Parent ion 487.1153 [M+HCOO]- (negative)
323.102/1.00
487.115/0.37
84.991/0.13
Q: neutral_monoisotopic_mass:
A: 442.1174
Q: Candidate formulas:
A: C20H21F3N2O4S (-0.7 ppm), C19H26ClF3O4S (-4.9 ppm), C13H21ClF6N6S (+6.8 ppm); 311 CHNOPSFCl formulas within 10 ppm
Q: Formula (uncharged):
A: C20H21F3N2O4S
Q: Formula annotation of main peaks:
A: 323.102 C16H14F3N2O2-, 84.991 CF3O-
Q: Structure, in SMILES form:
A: O=C(CCc1ccccc1OC(F)(F)F)N(Cc1cccnc1)C1CCS(=O)(=O)C1
Q: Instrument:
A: Bruker timsTOF Pro 2
Q: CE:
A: 20 eV
Q: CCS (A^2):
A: 205.1
